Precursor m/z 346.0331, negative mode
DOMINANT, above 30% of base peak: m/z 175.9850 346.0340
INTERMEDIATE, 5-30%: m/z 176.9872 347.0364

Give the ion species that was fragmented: [M-H]-. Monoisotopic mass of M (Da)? 347.0398. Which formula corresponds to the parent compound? C15H13N3O3S2. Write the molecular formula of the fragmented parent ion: C15H12N3O3S2-. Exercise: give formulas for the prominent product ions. 175.9850 C5H6NO2S2-. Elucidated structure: Cc1cc(S(N)(=O)=O)sc1C(=O)Nc1ccc2ncccc2c1. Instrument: Bruker timsTOF Pro 2. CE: 20 eV. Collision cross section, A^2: 180.7.
